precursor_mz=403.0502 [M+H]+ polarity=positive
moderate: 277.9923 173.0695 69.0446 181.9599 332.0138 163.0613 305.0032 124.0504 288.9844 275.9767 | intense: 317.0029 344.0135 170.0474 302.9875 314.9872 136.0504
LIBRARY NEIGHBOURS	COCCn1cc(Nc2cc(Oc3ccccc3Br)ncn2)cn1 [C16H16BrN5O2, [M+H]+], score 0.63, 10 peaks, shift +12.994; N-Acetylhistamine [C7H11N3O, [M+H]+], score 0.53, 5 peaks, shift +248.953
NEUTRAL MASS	402.0440
FORMULA	C16H15BrN6O2
SMILES	CNC(=O)Cn1cc(Nc2cc(Oc3ccccc3Br)ncn2)cn1
INSTRUMENT	Orbitrap ID-X
COLLISION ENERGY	NCE 45
